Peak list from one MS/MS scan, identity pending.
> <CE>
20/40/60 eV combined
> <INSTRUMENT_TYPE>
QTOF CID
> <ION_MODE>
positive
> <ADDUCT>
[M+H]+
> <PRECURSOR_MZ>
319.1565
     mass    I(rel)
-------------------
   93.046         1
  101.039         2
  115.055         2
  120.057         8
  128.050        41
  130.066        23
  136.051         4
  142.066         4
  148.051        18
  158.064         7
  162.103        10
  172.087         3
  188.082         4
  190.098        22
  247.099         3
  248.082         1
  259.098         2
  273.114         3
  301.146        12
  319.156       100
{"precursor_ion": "C19H19N4O+", "formula": "C19H18N4O", "groups": "amide, aniline nitrogen, benzene ring, pyridine, pyrrolidine", "smiles": "O=C(Nc1cccnc1N1CCCC1)c1ccc2ccccc2n1"}
